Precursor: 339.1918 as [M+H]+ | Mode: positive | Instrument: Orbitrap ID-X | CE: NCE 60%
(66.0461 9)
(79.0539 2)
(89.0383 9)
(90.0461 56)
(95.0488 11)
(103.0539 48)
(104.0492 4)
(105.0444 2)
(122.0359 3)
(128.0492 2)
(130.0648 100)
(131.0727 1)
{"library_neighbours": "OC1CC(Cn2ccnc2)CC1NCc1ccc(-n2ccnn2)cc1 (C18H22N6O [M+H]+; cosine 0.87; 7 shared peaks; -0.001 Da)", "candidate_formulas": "C16H32FO2PS (+0.2 ppm), C23H24F2 (-0.2 ppm), C18H22N6O (-2.9 ppm); 19 CHNOPSFCl formulas within 5 ppm", "formula": "C18H22N6O", "rdbe": "11", "groups": "alcohol; secondary amine; benzene ring; pyrazole", "smiles": "OC1CC(Cn2cccn2)CC1NCc1ccc(-n2ccnn2)cc1"}
